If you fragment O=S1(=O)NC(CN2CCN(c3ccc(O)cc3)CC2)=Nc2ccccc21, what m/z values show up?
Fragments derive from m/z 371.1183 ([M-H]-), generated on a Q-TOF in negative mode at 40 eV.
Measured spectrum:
strong (>30%): 194.0157 [C8H6N2O2S-] 371.1199 [C18H19N4O3S-]
medium (5-30%): 222.0343 [C9H8N3O2S-] 236.0505 238.0658 [C10H12N3O2S-]
weak (<5%): 107.0377 117.0457 [C7H5N2-] 120.0461 [C7H6NO-] 130.0536 [C8H6N2-] 210.0342 [C8H8N3O2S-] 220.0181 [C9H6N3O2S-] 250.0662 [C11H12N3O2S-]
Ion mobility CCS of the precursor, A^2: 193.6
